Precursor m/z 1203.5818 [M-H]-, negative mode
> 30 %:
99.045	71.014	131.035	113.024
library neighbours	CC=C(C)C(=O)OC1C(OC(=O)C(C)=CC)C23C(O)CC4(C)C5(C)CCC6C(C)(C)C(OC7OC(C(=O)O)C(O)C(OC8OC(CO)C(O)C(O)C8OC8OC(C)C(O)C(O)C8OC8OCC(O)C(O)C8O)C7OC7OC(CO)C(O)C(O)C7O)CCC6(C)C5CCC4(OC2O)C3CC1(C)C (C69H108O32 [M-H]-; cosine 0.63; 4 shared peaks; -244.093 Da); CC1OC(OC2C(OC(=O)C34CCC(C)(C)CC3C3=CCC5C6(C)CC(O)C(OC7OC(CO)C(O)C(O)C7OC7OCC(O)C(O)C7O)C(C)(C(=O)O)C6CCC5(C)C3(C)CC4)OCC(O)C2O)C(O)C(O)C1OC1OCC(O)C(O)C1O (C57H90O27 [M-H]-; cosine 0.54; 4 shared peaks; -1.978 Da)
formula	C58H92O26
precursor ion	C58H91O26-
diagnostic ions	113.024 = hexuronic-acid or hexose ring fragment
rdbe	13
class	Lipids and lipid-like molecules > Prenol lipids > Terpene glycosides
groups	carboxylic acid; ester; alcohol; glycoside
smiles	CC=C(C)C(=O)OC1CC(C)(C)CC2C3=CCC4C5(C)CCC(OC6OC(C(=O)O)C(O)C(O)C6OC6OC(CO)C(O)C(OC7OCC(O)C(O)C7OC7OC(CO)C(O)C(O)C7O)C6O)C(C)(C)C5CCC4(C)C3(C)C(O)C(O)C12CO
instrument	Orbitrap ID-X
collision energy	NCE 20/45/60 merged
